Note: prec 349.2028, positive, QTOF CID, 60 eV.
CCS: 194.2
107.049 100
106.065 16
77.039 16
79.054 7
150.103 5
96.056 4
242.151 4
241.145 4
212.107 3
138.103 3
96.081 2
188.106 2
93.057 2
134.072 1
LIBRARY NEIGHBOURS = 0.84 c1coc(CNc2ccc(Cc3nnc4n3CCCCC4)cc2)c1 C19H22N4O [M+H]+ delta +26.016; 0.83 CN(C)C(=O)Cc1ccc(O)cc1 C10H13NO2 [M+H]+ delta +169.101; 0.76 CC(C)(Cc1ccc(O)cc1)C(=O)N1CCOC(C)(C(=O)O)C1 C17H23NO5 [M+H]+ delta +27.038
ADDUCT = [M+H]+
NEUTRAL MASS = 348.1950
CANDIDATE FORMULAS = C21H24N4O (+1.5 ppm), C18H25FN4O2 (-1.8 ppm), C15H29ClN4O3 (+7.8 ppm), C14H29N4O4P (+8.3 ppm); 35 CHNOPSFCl formulas within 10 ppm
FORMULA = C21H24N4O
DIAGNOSTIC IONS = 77.039 = phenyl
SMILES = Oc1cccc(CNc2ccc(Cc3nnc4n3CCCCC4)cc2)c1
